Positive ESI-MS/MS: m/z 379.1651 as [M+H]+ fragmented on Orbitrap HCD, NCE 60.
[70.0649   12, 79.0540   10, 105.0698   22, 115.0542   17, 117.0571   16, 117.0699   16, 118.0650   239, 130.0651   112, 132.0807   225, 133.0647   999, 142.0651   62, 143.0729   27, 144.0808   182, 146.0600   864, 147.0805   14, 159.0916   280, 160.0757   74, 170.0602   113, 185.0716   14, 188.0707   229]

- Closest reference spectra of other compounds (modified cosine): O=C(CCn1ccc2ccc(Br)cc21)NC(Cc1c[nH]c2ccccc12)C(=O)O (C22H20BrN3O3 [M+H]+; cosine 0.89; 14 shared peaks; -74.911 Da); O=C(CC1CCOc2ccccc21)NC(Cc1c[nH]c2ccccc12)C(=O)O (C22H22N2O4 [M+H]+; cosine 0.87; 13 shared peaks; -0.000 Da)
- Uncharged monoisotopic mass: 378.1580
- Top-ranked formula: C22H22N2O4
- Fragmentation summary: 159.0916 C10H11N2+, 146.0600 C9H8NO+, 133.0647 C9H9O+
- Candidate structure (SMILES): O=C(CCc1ccc2c(c1)CCO2)NC(Cc1c[nH]c2ccccc12)C(=O)O
